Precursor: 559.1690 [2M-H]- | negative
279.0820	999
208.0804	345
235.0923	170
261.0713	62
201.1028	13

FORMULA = C13H16N2O3S
FRAGMENTS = 235.0923 C12H15N2OS-; 208.0804 C11H14NOS-
RDBE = 7
SMILES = O=C(O)C1CC2CCCCC2N1C(=O)c1cscn1
INSTRUMENT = Bruker timsTOF Pro 2
COLLISION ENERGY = 20/40/60 eV combined
CCS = 225.0
